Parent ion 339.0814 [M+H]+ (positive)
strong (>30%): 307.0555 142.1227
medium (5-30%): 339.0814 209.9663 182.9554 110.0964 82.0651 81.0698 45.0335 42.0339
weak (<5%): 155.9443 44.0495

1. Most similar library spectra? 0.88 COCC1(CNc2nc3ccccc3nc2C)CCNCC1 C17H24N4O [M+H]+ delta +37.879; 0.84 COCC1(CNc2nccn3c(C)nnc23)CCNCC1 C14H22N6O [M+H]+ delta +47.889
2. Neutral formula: C14H19BrN4O
3. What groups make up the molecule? methoxy; secondary amine; nitrile; pyridine; piperidine; aryl bromide
4. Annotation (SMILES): COCC1(CNc2ncc(Br)cc2C#N)CCNCC1
5. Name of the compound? 5-bromo-2-({[4-(methoxymethyl)piperidin-4-yl]methyl}amino)pyridine-3-carbonitrile
6. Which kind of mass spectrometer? Orbitrap ID-X, MSn scans merged into one pseudo-MS2
7. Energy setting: stepped or merged NCE 20/30/40/60
